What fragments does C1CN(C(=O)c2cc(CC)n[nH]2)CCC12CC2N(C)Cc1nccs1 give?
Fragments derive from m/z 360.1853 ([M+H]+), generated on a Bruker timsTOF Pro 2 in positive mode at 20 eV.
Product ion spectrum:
**High, over 30%** 232.1447, 275.1867, 360.1859
**Mid, 5 to 30%** 110.0968, 123.0554, 141.0486, 152.0816, 230.1289, 238.1365
**Low, up to 5%** 129.0481, 140.0818, 218.1286, 220.0548, 234.1604
Collision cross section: 182.4
